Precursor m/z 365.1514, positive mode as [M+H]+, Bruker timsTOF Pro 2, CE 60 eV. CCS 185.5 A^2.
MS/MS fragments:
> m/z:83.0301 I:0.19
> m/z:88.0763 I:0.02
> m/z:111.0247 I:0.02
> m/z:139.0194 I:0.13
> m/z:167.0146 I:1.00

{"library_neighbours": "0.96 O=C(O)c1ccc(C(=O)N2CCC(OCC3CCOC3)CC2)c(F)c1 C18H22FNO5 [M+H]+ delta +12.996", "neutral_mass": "364.1435", "formula": "C18H21FN2O5", "smiles": "O=C(O)c1ccc(C(=O)N2CCCC(C(=O)N3CCOCC3)C2)c(F)c1"}
